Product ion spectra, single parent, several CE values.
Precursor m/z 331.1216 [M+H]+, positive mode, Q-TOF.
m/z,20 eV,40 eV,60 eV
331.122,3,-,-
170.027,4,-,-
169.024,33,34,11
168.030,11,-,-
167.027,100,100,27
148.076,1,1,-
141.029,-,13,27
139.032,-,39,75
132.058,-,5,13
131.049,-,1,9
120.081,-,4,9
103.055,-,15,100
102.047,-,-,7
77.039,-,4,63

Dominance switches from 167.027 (C9H8ClO+) to 103.055 (C8H7+) across the collision energy range.
Fragments	167.027 C9H8ClO+, 139.032 C8H8Cl+, 103.055 C8H7+, 77.039 C6H5+
Formula	C18H19ClN2O2
Smiles	CNC(=O)c1ccc(CNCc2cc(Cl)cc3c2OCC3)cc1
